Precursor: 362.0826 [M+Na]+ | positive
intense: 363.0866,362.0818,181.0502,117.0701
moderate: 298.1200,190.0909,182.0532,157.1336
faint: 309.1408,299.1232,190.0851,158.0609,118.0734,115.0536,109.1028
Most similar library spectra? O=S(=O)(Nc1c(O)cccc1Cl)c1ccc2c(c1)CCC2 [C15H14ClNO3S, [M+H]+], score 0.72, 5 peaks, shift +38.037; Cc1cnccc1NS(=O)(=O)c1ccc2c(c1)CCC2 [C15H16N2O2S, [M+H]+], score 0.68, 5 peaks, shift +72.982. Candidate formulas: C19H17NO3S (+1.4 ppm), C14H18ClN5OS (+3.9 ppm), C20H10FN5 (+4.0 ppm), C8H19F2N3O7S (+6.5 ppm), C12H17F3N3O3P (-7.6 ppm); 76 CHNOPSFCl formulas within 10 ppm. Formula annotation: C19H17NO3S. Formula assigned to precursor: C19H17NNaO3S+. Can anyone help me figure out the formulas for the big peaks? 181.0502 C10H8NNaO+, 117.0701 C9H9+. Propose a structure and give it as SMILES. O=S(=O)(CC=Cc1ccccc1)Cc1coc(-c2ccccc2)n1. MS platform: Bruker timsTOF Pro 2. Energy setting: 20 eV. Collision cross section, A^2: 186.5.
